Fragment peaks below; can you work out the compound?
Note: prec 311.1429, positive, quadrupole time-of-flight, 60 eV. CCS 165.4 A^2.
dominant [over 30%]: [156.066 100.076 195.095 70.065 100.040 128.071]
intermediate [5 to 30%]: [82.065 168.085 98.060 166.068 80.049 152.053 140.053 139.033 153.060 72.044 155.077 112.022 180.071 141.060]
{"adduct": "[M+H]+", "formula": "C15H22N2O3S", "smiles": "CC(C)(C)c1csc(C2CN(C3CCOC3=O)CCO2)n1"}
